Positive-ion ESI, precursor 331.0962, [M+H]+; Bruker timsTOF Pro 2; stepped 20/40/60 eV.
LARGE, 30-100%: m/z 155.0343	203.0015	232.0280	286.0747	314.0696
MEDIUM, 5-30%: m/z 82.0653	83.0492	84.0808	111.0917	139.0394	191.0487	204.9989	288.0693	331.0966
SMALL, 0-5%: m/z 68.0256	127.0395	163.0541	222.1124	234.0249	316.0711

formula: C13H18N2O6S
smiles: COC(=O)c1cc(S(=O)(=O)N2CCC(C(N)=O)CC2)c(C)o1
